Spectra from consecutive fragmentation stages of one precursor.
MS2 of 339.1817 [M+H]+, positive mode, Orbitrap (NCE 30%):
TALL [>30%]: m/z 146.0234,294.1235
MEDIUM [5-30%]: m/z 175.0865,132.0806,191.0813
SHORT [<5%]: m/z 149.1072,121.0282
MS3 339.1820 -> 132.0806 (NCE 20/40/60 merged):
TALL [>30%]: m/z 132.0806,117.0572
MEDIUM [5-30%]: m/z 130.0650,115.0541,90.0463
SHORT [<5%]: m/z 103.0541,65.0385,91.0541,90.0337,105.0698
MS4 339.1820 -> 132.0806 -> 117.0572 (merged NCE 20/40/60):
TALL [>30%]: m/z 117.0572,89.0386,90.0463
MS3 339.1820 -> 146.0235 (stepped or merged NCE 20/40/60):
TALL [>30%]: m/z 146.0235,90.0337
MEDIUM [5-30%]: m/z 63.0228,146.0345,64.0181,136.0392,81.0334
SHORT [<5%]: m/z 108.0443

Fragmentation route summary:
C19H23N4O2+ -(C10H13N3O2)-> C9H10N+ -(CH3)-> C8H7N+
C19H23N4O2+ -(C11H19N3)-> C8H4NO2+
FORMULA	C19H22N4O2
SMILES	CCNC(=O)c1ccc(NC(=O)N2CCCC2c2cccnc2)cc1
